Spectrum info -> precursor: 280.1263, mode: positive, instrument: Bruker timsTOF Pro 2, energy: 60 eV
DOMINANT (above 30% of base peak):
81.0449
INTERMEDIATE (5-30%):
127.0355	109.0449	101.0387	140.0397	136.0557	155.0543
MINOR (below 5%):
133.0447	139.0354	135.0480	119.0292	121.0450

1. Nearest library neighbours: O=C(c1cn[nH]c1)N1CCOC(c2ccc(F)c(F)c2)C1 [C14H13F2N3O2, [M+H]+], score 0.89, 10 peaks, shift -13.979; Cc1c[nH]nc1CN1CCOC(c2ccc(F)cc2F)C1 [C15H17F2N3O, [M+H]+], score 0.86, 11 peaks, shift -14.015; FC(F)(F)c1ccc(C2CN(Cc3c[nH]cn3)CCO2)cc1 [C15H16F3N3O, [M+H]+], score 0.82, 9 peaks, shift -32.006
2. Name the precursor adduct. [M+H]+
3. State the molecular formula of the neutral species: C14H15F2N3O
4. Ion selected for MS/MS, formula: C14H16F2N3O+
5. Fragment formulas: 136.0557 C8H7FN+, 127.0355 C7H5F2+, 109.0449 C7H6F+, 101.0387 C8H5+, 81.0449 C4H5N2+
6. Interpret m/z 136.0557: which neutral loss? C6H9FN2O
7. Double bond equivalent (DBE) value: 8
8. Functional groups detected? tertiary amine; benzene ring; morpholine; imidazole; aryl fluoride
9. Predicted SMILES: Fc1ccc(C2CN(Cc3c[nH]cn3)CCO2)c(F)c1
